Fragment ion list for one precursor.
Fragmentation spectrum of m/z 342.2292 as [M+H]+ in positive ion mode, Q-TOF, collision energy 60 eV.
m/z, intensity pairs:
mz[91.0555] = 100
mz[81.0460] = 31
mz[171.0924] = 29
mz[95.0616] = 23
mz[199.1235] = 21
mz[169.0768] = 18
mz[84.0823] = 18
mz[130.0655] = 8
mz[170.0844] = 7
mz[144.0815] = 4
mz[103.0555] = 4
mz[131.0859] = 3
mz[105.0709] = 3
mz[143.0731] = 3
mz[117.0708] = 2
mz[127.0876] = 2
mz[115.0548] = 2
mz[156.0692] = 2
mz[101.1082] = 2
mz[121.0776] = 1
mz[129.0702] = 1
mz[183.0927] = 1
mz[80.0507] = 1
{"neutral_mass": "341.2216", "precursor_ion": "C19H28N5O+", "fragments": "199.1235 C13H15N2+; 103.0555 C8H7+; 95.0616 C5H7N2+; 91.0555 C7H7+; 84.0823 C5H10N+; 81.0460 C4H5N2+", "diagnostic_ions": "91.0555 = benzyl/tropylium", "formula": "C19H27N5O", "rdbe": "9", "groups": "secondary amine, urea, benzene ring, pyrrolidine, imidazole", "smiles": "O=C(NCc1nccn1CCCc1ccccc1)NCC1CCCN1"}
